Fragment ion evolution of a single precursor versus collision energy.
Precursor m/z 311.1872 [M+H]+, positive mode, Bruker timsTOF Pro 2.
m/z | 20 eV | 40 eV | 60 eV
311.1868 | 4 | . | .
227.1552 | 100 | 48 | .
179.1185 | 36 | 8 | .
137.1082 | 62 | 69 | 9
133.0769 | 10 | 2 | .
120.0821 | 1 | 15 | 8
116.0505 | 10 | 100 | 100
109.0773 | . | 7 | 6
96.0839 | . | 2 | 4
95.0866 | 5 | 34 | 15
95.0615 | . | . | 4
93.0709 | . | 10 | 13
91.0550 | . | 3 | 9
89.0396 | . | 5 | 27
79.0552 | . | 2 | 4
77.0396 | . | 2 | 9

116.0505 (C8H6N+) becomes the base peak at high energy, while 227.1552 (C15H19N2+) holds that role at low energy.
1. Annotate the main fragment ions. 227.1552 C15H19N2+, 179.1185 C10H15N2O+, 137.1082 C8H13N2+, 116.0505 C8H6N+, 95.0866 C7H11+, 93.0709 C7H9+, 89.0396 C7H5+
2. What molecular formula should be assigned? C18H22N4O
3. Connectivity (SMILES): Cc1nc(C2(NCc3ccc(C#N)cc3)CCCCCC2)no1
4. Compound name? 4-({[1-(5-methyl-1,2,4-oxadiazol-3-yl)cycloheptyl]amino}methyl)benzonitrile
